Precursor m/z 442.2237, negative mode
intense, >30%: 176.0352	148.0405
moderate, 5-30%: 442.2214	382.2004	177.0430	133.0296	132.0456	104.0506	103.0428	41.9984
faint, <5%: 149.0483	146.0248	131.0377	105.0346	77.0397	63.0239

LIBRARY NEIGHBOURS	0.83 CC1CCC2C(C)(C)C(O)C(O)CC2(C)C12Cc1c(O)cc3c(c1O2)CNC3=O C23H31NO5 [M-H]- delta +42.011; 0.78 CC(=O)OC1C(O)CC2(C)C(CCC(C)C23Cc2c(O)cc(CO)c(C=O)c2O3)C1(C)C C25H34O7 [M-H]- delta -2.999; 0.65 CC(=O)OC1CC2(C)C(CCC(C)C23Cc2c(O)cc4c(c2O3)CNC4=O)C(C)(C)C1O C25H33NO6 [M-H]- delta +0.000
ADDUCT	[M-H]-
NEUTRAL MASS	443.2308
FORMULA	C25H33NO6
PRECURSOR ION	C25H32NO6-
CLASS	Isoindoles and derivatives / Isoindoles
SMILES	CC1CCC2C(C)(C)C(OC(C)=O)C(O)CC2(C)C12Cc1c(O)cc3c(c1O2)CNC3=O
NAME	Chartarlactam K
INSTRUMENT	Orbitrap ID-X, MSn scans merged into one pseudo-MS2
COLLISION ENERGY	NCE 20/40/60 merged
